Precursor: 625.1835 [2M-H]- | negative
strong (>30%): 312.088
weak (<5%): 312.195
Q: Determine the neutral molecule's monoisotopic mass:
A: 313.0950
Q: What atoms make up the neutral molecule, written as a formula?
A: C17H15NO5
Q: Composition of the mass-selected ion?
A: C34H29N2O10-
Q: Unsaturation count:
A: 11
Q: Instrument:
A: Bruker timsTOF Pro 2
Q: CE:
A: 20 eV
Q: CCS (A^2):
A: 248.0
